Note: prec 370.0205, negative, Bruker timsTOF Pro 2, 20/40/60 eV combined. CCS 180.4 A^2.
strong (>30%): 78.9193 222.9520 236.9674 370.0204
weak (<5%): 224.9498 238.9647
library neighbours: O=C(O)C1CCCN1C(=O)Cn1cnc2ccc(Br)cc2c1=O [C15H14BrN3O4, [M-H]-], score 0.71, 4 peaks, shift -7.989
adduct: [M-H]-
formula: C17H14BrN3O2
diagnostic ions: 78.9193 = bromide
smiles: Cc1ccccc1NC(=O)Cn1cnc2ccc(Br)cc2c1=O
